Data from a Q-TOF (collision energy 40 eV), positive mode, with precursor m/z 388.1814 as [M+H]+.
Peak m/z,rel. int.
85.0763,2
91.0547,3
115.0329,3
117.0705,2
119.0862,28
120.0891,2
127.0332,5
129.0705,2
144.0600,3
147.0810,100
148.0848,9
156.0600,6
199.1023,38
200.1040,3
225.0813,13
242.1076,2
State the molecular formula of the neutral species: C19H25N5O2S
Predicted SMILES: n1sc(N2CCN(C(=O)NC3CCOc4c(C)cccc43)CC2)nc1CC
